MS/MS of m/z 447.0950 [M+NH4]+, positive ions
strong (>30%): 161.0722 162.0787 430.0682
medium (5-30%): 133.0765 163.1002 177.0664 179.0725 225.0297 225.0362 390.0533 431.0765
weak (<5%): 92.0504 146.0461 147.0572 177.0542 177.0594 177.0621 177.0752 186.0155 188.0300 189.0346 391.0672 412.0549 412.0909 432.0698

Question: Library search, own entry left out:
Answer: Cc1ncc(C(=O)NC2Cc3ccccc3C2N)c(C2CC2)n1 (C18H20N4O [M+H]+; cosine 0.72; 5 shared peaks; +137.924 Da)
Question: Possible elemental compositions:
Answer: C11H14ClF2N7O7 (+0.1 ppm), C17H14F3N3O5S (+1.3 ppm), C14H16ClN7O5S (-2.4 ppm), C19H15ClF3NO5 (+4.9 ppm), C17H12ClN7O5 (+5.4 ppm); 280 CHNOPSFCl formulas within 10 ppm
Question: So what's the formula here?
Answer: C17H14F3N3O5S
Question: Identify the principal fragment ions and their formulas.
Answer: 430.0682 C17H15F3N3O5S+; 412.0549 C17H13F3N3O4S+; 390.0533 C17H13FN3O5S+; 162.0787 C9H10N2O+; 133.0765 C8H9N2+
Question: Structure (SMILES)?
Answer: Cn1c(=O)n(C)c2cc(S(=O)(=O)Nc3ccc(C(=O)O)c(C(F)(F)F)c3)ccc21
Question: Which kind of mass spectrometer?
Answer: Bruker timsTOF Pro 2
Question: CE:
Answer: 20/40/60 eV combined
Question: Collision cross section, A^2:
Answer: 185.0
